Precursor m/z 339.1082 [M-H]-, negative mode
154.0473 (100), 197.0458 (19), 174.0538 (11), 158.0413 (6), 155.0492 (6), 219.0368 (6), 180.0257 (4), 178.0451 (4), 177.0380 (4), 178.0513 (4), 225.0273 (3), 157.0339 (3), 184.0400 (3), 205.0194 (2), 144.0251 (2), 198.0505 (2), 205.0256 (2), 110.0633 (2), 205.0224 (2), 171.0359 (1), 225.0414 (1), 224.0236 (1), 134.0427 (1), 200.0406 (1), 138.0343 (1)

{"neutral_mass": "340.1147", "formula": "C15H15F3N4O2", "rdbe": "9", "smiles": "Cc1ccc(C(F)(F)F)cc1NC(=O)c1cn(C2CCOC2)nn1", "instrument": "Bruker timsTOF Pro 2", "collision_energy": "60 eV", "ccs": "182.7"}
